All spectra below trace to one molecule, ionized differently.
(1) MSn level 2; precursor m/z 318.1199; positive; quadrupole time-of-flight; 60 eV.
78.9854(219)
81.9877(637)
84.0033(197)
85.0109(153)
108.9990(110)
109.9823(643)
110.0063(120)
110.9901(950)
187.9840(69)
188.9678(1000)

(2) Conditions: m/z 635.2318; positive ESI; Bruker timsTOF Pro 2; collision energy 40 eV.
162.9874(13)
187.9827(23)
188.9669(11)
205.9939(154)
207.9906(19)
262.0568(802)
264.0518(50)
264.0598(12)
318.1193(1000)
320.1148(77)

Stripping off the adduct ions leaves 317.1126 from 318.1199 as [M+H]+; 317.1123 from 635.2318 as [2M+H]+.
formula: C14H23NO3S2
fragments: from the [2M+H]+ precursor, 318.1193 C14H24NO3S2+, 264.0518 C13H14NOS2+, 262.0568 C10H16NO3S2+, 205.9939 C6H8NO3S2+
name: N,N-bis(butan-2-yl)-4-methanesulfonylthiophene-2-carboxamide
smiles: CCC(C)N(C(=O)c1cc(S(C)(=O)=O)cs1)C(C)CC
